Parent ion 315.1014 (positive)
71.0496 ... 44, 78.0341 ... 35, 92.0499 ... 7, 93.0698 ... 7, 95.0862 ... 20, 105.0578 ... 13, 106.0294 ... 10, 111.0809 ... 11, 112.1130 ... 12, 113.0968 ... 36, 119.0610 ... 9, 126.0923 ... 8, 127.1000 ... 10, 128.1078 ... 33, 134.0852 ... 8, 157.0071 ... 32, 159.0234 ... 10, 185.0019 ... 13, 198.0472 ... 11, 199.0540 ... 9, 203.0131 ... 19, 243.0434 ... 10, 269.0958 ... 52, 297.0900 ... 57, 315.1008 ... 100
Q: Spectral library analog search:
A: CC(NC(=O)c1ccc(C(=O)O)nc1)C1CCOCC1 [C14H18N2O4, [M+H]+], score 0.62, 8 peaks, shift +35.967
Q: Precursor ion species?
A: [M+H]+
Q: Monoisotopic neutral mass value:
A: 314.0936
Q: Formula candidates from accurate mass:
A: C13H18N2O5S (+1.5 ppm), C11H20F2N2O2S2 (+2.2 ppm), C14H14N6OS (-2.7 ppm), C14H20ClN2O2P (-3.1 ppm), C15H16F2O5 (-7.8 ppm); 62 CHNOPSFCl formulas within 10 ppm
Q: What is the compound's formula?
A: C13H18N2O5S
Q: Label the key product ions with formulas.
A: 297.0900 C13H17N2O4S+; 269.0958 C12H17N2O3S+; 71.0496 C4H7O+
Q: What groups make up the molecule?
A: carboxylic acid; sulfonamide; pyridine
Q: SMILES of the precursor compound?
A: CCC(NS(=O)(=O)c1ccc(C(=O)O)nc1)C1CCCO1
Q: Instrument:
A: Bruker timsTOF Pro 2
Q: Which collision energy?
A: stepped 20/40/60 eV
Q: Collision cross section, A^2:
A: 168.3
